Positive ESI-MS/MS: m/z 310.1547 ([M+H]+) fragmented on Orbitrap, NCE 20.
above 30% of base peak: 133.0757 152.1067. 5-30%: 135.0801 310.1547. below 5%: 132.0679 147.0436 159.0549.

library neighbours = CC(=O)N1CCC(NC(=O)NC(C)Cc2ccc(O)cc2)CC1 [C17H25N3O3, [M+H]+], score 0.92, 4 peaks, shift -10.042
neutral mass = 309.1477
formula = C18H19N3O2
fragments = 152.1067 C9H14NO+, 135.0801 C9H11O+, 133.0757 C8H9N2+
smiles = COc1cccc(CCNC(=O)Nc2c[nH]c3ccccc23)c1
